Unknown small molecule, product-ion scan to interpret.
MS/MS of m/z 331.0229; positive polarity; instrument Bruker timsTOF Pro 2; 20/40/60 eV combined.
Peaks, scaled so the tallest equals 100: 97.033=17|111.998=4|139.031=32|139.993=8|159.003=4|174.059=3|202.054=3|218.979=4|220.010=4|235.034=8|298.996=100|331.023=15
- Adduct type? [M+H]+
- Any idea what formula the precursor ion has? C12H12FN2O4S2+
- Key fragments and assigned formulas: 298.996 C11H8FN2O3S2+; 218.979 C7H7O4S2+; 159.003 C5H4FN2OS+; 139.993 C6H4O2S+
- Mass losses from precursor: CH4O (methanol) to 298.996
- From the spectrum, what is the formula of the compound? C12H11FN2O4S2
- Sum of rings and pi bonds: 8
- Top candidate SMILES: COC(=O)c1scc(C)c1S(=O)(=O)Nc1ccncc1F
